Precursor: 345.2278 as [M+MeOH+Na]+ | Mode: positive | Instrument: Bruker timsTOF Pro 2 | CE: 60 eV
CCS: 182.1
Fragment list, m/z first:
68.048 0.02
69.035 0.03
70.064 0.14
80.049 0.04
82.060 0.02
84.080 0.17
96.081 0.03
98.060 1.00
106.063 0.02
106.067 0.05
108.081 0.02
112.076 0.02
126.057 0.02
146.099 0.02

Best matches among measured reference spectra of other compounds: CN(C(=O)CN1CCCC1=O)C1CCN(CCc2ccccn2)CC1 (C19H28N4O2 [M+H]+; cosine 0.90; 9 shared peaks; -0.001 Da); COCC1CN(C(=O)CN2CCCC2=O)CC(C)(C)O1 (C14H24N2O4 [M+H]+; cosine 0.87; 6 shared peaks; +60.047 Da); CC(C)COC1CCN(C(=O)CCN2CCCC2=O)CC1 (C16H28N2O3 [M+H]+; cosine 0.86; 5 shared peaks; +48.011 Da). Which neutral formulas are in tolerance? C14H31N2O2P (+0.2 ppm), C15H31ClN2O (-0.4 ppm), C13H27FN4O2 (+1.9 ppm), C16H26N4O (+5.9 ppm); 6 CHNOPSFCl formulas within 10 ppm. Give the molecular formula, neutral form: C16H26N4O. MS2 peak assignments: 106.067 C7H8N+; 98.060 C5H8NO+; 96.081 C6H10N+; 80.049 C5H6N+. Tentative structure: CN(c1cccnn1)C1CCN(CCC2(O)CCC2)CC1. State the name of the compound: 1-(2-{4-[methyl(pyridazin-3-yl)amino]piperidin-1-yl}ethyl)cyclobutan-1-ol.
